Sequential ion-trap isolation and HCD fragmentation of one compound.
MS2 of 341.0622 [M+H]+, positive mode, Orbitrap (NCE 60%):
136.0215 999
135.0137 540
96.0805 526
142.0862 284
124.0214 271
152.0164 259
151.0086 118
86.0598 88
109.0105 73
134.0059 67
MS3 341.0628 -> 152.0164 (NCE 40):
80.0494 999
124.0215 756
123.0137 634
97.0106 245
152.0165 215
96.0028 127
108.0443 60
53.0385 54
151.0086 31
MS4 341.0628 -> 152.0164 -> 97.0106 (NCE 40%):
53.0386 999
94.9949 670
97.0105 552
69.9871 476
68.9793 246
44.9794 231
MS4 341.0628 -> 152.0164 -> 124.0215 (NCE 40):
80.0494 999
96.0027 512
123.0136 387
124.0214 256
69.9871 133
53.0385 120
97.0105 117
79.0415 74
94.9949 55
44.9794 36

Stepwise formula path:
C14H17N2O4S2+ -(C7H11NO3S)-> C7H6NOS+ -(C2HNO)-> C5H5S+
C14H17N2O4S2+ -(C7H11NO3S)-> C7H6NOS+ -(CO)-> C6H6NS+
Deduce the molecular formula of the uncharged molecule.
C14H16N2O4S2
Q: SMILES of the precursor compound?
S(=O)(=O)(c1cnc2ccsc2c1)N1CCC(C(=O)O)C1CC
